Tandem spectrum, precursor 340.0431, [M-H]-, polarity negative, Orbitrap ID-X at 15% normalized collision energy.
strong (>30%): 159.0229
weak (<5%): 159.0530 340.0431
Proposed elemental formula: C13H15N3O4S2
Can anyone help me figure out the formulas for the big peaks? 159.0229 C5H7N2O2S-
Identify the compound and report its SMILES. Cc1c(S(=O)(=O)N2CCc3sccc3C2C(=O)O)cnn1C
